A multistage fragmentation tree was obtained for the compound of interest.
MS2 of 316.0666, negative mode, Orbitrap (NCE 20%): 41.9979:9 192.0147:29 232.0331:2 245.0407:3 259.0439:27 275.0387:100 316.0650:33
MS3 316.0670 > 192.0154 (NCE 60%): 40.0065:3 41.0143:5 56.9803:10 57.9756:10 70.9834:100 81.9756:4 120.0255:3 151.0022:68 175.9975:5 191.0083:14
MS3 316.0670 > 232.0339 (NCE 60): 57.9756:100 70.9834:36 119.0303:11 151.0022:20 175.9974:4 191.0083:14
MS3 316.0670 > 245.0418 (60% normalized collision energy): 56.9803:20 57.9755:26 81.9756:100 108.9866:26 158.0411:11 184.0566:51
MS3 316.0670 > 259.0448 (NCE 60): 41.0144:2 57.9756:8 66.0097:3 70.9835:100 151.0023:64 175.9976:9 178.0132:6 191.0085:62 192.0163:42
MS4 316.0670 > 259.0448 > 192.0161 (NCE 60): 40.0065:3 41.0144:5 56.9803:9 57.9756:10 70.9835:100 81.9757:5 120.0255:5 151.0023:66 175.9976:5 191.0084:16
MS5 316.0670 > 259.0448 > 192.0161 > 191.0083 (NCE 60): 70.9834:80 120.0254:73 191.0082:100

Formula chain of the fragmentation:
C14H11FN5OS- -(C5H6N3O)-> C9H5FN2S-
C14H11FN5OS- -(C3H4N2O)-> C11H7FN3S-
C14H11FN5OS- -(C2H3NO)-> C12H8FN4S- -(C3H3N2)-> C9H5FN2S- -(H)-> C9H4FN2S-
adduct	[M-H]-
formula	C14H12FN5OS
smiles	CC(=NNc1nc(-c2ccc(F)cc2)cs1)c1nonc1C
name	N-[4-(4-Fluoro-phenyl)-3H-thiazol-2-ylidene]-N'-[1-(4-methyl-furazan-3-yl)-ethylidene]-hydrazine
